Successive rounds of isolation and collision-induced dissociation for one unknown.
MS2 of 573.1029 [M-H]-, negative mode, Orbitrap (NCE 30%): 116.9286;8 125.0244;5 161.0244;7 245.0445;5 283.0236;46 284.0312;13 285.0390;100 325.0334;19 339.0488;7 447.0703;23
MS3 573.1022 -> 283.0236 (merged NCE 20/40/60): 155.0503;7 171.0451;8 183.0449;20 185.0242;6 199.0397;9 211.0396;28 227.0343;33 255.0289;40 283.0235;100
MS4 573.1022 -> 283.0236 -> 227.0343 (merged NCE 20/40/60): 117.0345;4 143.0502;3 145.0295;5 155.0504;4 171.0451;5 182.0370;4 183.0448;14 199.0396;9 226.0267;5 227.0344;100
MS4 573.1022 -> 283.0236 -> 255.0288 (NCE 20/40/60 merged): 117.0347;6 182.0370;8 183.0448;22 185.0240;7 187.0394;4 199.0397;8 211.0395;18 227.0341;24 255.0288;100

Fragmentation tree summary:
C30H21O12- -(C15H14O6)-> C15H7O6- -(C2O2)-> C13H7O4-
C30H21O12- -(C15H14O6)-> C15H7O6- -(CO)-> C14H7O5-
Formula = C30H22O12
Smiles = O=C1Oc2cc(O)c3c(c2C12c1c(O)cc(O)cc1OC2c1ccc(O)c(O)c1)OC(c1ccc(O)c(O)c1)C(O)C3
